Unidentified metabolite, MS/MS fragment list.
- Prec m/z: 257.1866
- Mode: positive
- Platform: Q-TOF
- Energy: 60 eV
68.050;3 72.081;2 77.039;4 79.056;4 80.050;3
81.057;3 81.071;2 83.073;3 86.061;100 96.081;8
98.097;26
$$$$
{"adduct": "[M+H]+", "fragments": "98.097 C6H12N+; 96.081 C6H10N+; 86.061 C4H8NO+", "formula": "C13H24N2O3", "groups": "amide, secondary amine, piperidine, morpholine", "smiles": "CCOCC1CCCN(C(=O)C2CNCCO2)C1"}
